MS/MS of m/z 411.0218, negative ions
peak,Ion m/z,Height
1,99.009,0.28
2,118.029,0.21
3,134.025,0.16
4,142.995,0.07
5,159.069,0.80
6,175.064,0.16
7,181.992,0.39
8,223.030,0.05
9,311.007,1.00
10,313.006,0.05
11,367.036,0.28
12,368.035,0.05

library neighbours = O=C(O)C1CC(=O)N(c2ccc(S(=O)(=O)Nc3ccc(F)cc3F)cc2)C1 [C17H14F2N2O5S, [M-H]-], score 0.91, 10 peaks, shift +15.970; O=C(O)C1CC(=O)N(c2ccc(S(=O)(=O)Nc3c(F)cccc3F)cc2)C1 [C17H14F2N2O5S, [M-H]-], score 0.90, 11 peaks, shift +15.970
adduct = [M-H]-
formula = C17H14ClFN2O5S
smiles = O=C(O)C1CC(=O)N(c2ccc(S(=O)(=O)Nc3cccc(Cl)c3F)cc2)C1
instrument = Bruker timsTOF Pro 2
collision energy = 40 eV
ccs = 193.9
